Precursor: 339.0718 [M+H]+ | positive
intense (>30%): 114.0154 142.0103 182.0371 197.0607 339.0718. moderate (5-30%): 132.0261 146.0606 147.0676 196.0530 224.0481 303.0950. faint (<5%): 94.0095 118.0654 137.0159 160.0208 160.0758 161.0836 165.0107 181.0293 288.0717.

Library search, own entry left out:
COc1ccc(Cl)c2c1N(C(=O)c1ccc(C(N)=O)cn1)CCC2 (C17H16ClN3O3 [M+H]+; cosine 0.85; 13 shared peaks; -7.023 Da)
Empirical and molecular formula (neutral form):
C16H13ClF2N2O2
Elemental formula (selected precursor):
C16H14ClF2N2O2+
What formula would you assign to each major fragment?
303.0950 C16H13F2N2O2+, 224.0481 C11H11ClNO2+, 182.0371 C9H9ClNO+, 160.0758 C10H10NO+, 146.0606 C9H8NO+, 142.0103 C6H2F2NO+, 114.0154 C5H2F2N+
Which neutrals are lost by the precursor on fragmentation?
ClH (hydrogen chloride) to 303.0950
Which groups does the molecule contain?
amide, methoxy, benzene ring, pyridine, aryl fluoride, aryl chloride
Which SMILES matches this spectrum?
COc1ccc(Cl)c2c1N(C(=O)c1ncc(F)cc1F)CCC2
Instrument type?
Bruker timsTOF Pro 2
Which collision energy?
stepped 20/40/60 eV
CCS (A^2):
165.7
